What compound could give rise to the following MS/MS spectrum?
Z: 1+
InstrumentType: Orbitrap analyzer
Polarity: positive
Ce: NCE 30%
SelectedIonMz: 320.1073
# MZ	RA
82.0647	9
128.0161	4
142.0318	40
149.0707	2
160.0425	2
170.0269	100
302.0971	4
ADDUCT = [M+H]+
NEUTRAL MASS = 319.0991
FORMULA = C15H17N3O3S
RDBE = 9
SMILES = CC(=O)Nc1ccc(NC(=O)CSc2nc(C)c(C)o2)cc1
